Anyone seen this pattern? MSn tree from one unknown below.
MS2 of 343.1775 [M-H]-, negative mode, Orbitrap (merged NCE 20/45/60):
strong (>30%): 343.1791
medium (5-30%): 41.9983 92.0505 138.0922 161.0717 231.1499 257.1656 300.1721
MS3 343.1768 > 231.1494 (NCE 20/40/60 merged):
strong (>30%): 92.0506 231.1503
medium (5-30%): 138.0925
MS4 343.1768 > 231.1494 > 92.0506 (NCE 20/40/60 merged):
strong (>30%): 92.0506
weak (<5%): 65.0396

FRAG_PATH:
C18H23N4O3- -(C4H4N2O2)-> C14H19N2O- -(C8H13NO)-> C6H6N-
formula: C18H24N4O3
smiles: CC1(c2cccc(NC(=O)CCC3CCNCC3)c2)NC(=O)NC1=O
